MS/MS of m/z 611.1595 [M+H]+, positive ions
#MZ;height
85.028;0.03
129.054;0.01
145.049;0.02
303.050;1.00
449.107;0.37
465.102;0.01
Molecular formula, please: C27H30O16
Formula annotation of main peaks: 449.107 C21H21O11+; 303.050 C15H11O7+
Class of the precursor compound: Flavonoids
Annotated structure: CC1OC(Oc2cc(O)c3c(=O)c(OC4OC(CO)C(O)C(O)C4O)c(-c4ccc(O)cc4)oc3c2O)C(O)C(O)C1O
Name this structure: Sinocrassoside C1
Reported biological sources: Sinocrassula indica, Sedum sarmentosum
MS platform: Orbitrap ID-X
CE: 15% (normalized)
